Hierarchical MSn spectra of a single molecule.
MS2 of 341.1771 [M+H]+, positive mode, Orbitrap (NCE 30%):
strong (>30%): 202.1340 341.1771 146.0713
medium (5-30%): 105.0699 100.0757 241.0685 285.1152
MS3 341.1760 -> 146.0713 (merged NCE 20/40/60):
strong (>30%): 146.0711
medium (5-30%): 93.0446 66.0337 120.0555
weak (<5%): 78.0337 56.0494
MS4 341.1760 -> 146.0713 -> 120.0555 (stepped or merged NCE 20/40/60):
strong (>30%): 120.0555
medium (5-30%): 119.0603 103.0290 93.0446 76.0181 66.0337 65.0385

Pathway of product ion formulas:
C19H22FN4O+ -(C11H14FNO)-> C8H8N3+ -(C2H2)-> C6H6N3+
1. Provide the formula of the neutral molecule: C19H21FN4O
2. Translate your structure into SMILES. c12cccnc1n(CC(C)C)c(CCNC(=O)c1ccccc1F)n2
3. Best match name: 2-FLUORO-N-{2-[3-(2-METHYLPROPYL)-3H-IMIDAZO[4,5-B]PYRIDIN-2-YL]ETHYL}BENZAMIDE
